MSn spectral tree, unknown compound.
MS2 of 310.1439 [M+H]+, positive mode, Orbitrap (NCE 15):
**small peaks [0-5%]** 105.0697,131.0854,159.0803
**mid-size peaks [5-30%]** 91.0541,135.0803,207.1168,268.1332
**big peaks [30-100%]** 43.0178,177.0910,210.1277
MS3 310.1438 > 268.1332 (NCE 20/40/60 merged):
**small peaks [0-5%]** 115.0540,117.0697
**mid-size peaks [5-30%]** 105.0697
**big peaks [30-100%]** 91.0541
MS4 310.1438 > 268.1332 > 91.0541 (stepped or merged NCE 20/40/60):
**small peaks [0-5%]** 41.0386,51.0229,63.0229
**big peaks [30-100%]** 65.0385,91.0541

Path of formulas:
C19H20NO3+ -(C2H2O)-> C17H18NO2+ -(C10H11NO2)-> C7H7+
{"formula": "C19H19NO3", "smiles": "CC(=O)OC1C(=O)N(Cc2ccccc2)C1c1ccc(C)cc1"}
